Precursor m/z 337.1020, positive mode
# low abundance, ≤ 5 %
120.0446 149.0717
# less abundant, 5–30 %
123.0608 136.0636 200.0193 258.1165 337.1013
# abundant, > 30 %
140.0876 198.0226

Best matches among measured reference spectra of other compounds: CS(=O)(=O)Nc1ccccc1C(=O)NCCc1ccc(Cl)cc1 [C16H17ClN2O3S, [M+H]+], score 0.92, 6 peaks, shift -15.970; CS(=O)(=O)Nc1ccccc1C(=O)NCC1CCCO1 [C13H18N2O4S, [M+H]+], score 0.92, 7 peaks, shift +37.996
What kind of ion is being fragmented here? [M+H]+
What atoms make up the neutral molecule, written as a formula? C16H17FN2O3S
Fragment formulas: 258.1165 C15H15FN2O+, 198.0226 C8H8NO3S+, 140.0876 C8H11FN+, 136.0636 C7H8N2O+, 123.0608 C8H8F+, 120.0446 C7H6NO+
Give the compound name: N-[2-(2-fluorophenyl)ethyl]-2-methanesulfonamidobenzamide
Inferred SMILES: S(C)(=O)(=O)Nc1ccccc1C(=O)NCCc1ccccc1F
Instrument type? Bruker timsTOF Pro 2
Collision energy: 20 eV
CCS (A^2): 171.5
